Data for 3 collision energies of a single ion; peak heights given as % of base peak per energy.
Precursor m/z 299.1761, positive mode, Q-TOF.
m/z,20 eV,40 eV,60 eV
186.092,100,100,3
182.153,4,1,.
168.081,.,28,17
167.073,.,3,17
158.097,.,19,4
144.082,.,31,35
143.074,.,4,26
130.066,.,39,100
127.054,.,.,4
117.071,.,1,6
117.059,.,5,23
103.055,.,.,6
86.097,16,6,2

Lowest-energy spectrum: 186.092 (C12H12NO+) on top. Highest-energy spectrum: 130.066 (C9H8N+) on top.
Adduct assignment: [M+H-H2O]+. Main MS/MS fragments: 186.092 C12H12NO+; 168.081 C12H10N+; 167.073 C12H9N+; 158.097 C11H12N+; 144.082 C10H10N+; 143.074 C10H9N+; 130.066 C9H8N+; 117.059 C8H7N+. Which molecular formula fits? C18H24N2O3. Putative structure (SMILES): CC(=O)N1CCCCC1C(=O)NCC1(O)Cc2ccccc2C1. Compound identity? 1-acetyl-N-[(2-hydroxy-2,3-dihydro-1H-inden-2-yl)methyl]piperidine-2-carboxamide.
